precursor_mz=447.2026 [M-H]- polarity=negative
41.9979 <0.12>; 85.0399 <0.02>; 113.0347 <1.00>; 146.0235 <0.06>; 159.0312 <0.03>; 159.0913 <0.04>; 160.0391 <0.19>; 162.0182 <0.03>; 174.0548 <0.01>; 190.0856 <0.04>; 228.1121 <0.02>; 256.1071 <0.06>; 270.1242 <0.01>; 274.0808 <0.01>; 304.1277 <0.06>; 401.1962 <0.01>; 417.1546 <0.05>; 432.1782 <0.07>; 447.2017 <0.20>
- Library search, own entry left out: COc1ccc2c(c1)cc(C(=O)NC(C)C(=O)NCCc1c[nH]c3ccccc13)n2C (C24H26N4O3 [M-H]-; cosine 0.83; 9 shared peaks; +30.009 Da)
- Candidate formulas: C17H32N6O6S (-1.2 ppm), C25H28N4O4 (-2.6 ppm), C19H32F4O7 (+3.3 ppm), C13H25F5N10O2 (+3.7 ppm); 83 CHNOPSFCl formulas within 5 ppm
- Composition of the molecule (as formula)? C25H28N4O4
- Major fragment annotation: 432.1782 C24H24N4O4-; 304.1277 C15H18N3O4-; 256.1071 C14H14N3O2-; 113.0347 C4H5N2O2-; 41.9979 CNO-
- Which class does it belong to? Organic acids and derivatives / Carboxylic acids and derivatives
- Suggested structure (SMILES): COc1ccc(OC)c2c1cc(C(=O)NC(C)C(=O)NCCc1c[nH]c3ccccc13)n2C
- Instrument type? Orbitrap ID-X
- CE: stepped or merged NCE 20/30/60
